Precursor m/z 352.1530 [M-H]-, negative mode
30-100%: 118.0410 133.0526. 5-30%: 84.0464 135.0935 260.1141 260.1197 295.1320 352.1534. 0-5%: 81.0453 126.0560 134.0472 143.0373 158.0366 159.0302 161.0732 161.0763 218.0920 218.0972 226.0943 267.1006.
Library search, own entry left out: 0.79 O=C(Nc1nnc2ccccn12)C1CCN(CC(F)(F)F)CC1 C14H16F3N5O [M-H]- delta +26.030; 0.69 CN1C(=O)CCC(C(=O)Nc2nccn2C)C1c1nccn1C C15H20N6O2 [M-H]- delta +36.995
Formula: C17H19N7O2
Precursor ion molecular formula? C17H18N7O2-
Annotated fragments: 295.1320 C15H15N6O-, 267.1006 C13H11N6O-, 260.1141 C12H14N5O2-, 161.0732 C9H9N2O-, 135.0935 C8H11N2-, 133.0526 C6H5N4-, 118.0410 C6H4N3-, 84.0464 C4H6NO-
rdbe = 12
Molecular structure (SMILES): CN1C(=O)CCC(C(=O)Nc2nnc3ccccn23)C1c1ccnn1C
MS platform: Bruker timsTOF Pro 2
CE: 40 eV
CCS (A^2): 184.6
